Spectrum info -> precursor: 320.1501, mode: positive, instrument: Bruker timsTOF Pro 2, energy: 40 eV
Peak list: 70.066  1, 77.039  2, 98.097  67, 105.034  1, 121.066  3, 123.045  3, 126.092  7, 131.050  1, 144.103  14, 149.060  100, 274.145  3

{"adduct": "[M+H]+", "neutral_mass": "319.1420", "precursor_ion": "C17H22NO5+", "formula": "C17H21NO5", "groups": "carboxylic acid; amide; benzene ring; piperidine", "smiles": "CC1(C(=O)O)CCCN(C(=O)Cc2ccc3c(c2)OCCO3)C1"}
